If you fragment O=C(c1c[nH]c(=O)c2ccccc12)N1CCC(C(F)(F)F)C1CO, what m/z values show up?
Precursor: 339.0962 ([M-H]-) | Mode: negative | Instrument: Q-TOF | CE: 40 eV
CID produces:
289.0799 [330] 269.0738 [801] 249.0674 [393] 226.0673 [233] 221.0722 [999] 169.0406 [196] 144.0454 [784] 143.0379 [280]
CCS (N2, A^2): 173.6
